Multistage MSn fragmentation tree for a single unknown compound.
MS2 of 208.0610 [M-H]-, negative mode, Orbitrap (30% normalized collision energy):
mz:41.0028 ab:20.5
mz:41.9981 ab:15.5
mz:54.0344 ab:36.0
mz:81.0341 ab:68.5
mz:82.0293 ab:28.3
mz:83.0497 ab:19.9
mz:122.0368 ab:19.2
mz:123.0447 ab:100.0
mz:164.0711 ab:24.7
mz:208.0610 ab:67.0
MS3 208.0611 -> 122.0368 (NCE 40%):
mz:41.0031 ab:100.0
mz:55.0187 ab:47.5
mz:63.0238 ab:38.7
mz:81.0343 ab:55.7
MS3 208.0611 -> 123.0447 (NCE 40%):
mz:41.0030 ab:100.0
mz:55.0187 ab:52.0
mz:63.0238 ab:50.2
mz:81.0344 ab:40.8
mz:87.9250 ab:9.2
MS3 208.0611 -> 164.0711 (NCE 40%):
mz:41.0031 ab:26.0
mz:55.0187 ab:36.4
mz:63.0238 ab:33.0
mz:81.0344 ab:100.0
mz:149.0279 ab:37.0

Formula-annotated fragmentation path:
C10H10NO4- -(C3H4NO2)-> C7H6O2-
C10H10NO4- -(CO2)-> C9H10NO2-
FORMULA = C10H11NO4
SMILES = O=C(O)C1(NC(=O)c2occc2C)CC1
